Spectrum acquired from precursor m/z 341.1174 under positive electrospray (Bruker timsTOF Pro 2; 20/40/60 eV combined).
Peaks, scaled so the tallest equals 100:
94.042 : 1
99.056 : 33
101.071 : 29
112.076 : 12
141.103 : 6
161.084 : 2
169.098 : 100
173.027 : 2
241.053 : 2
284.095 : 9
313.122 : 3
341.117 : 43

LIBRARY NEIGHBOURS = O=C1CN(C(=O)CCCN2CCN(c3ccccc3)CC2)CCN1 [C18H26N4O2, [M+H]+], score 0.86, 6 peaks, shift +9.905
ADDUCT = [M+H]+
NEUTRAL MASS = 340.1093
FORMULA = C15H20N2O5S
FRAGMENTS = 169.098 C8H13N2O2+; 101.071 C4H9N2O+; 99.056 C4H7N2O+
SMILES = CS(=O)(=O)c1ccc(OCCCC(=O)N2CCNC(=O)C2)cc1
